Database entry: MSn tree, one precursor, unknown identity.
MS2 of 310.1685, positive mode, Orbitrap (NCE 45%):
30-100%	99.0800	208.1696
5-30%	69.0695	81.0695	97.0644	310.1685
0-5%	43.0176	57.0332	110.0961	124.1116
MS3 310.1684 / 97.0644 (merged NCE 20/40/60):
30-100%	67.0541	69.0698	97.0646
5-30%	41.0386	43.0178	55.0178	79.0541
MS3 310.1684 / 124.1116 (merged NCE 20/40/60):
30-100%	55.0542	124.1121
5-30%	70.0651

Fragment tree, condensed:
C16H25ClN3O+, minus C10H16ClN3 gives C6H9O+
C16H25ClN3O+, minus C8H11ClN2O gives C8H14N+
Ionization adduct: [M+H]+
Anyone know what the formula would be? C16H24ClN3O
Canonical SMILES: Clc1cnn(C2CC3CCC(C2)N3CC2CCOCC2)c1
